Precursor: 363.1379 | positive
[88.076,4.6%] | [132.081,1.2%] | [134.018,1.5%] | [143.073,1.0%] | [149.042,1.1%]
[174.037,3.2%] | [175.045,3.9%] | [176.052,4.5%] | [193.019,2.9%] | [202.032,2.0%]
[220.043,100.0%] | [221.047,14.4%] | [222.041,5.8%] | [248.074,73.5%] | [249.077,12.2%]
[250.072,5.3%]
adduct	[M+H]+
formula	C18H22N2O4S
fragments	248.074 C13H14NO2S+, 220.043 C11H10NO2S+, 88.076 C4H10NO+
smiles	CCOC(=O)c1cc2cc(NC(C)C(=O)N3CCOCC3)ccc2s1
instrument	Bruker timsTOF Pro 2
collision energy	40 eV
ccs	194.3
